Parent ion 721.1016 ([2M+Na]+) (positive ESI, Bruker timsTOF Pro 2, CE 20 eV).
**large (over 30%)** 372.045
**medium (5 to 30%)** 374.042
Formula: C15H15N3O3S2
